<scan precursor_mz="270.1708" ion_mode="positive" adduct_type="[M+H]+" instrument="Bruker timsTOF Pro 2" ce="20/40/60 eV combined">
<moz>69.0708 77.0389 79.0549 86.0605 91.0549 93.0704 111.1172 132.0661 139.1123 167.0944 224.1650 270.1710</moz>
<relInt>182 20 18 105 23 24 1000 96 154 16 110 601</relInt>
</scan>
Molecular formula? C14H23NO4. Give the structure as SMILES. CC(C)CC1(C(=O)N2CCOC(C(=O)O)C2)CCC1.
